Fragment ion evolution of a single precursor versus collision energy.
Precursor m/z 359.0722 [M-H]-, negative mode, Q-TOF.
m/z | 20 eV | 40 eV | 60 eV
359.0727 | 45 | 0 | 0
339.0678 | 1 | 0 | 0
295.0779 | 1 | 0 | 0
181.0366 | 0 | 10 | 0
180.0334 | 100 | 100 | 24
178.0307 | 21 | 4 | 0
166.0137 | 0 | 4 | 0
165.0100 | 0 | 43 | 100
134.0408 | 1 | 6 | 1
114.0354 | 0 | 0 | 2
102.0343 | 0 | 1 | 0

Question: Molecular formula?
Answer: C17H14ClFN4O2
Question: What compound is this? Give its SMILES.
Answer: Cn1c(NC(=O)CNC(=O)c2ccccc2F)nc2cc(Cl)ccc21
